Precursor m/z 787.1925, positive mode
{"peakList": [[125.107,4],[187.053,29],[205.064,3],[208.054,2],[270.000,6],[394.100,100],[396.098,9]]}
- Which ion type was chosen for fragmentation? [2M+H]+
- Formula: C16H19N5O3S2
- What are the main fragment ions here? 394.100 C16H20N5O3S2+, 270.000 C9H8N3O3S2+, 187.053 C7H11N2O2S+, 125.107 C7H13N2+
- Hydrogen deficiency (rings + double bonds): 10
- Notes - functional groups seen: methoxy; sulfonamide; benzene ring; imidazole
- Known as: N-[3-(3-methoxyphenyl)-1,2,4-thiadiazol-5-yl]-1-(2-methylpropyl)-1H-imidazole-4-sulfonamide
- Resolved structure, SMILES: COc1cccc(-c2nsc(NS(=O)(=O)c3cn(CC(C)C)cn3)n2)c1
- Instrument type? Bruker timsTOF Pro 2
- CE: 20/40/60 eV combined
- Collision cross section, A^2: 275.2
